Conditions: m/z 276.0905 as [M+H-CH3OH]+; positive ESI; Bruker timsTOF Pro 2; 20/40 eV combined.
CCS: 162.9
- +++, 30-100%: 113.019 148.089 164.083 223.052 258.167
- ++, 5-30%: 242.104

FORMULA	C13H17N5O2S
FRAGMENTS	223.052 C8H9N5OS+, 164.083 C8H10N3O+
SMILES	COCc1csc(NC(=O)Nc2cc(C3CC3C)n[nH]2)n1
